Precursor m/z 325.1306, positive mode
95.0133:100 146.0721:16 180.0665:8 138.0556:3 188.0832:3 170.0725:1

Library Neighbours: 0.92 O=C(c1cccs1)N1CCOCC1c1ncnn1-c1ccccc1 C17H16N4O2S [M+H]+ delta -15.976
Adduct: [M+H]+
Formula: C17H16N4O3
Rdbe: 12
Groups: amide; benzene ring; morpholine; furan
Smiles: O=C(c1ccco1)N1CCOCC1c1ncnn1-c1ccccc1
Instrument: Bruker timsTOF Pro 2
Collision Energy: 40 eV
Ccs: 170.5
